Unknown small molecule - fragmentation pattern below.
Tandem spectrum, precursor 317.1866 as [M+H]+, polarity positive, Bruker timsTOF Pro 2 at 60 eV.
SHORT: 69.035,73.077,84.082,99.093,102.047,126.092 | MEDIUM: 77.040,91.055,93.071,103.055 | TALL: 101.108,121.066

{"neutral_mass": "316.1787", "precursor_ion": "C18H25N2O3+", "formula": "C18H24N2O3", "smiles": "Cc1ccc(CC(=O)N2CCCN(C(=O)C3CC3)CC2)cc1O"}
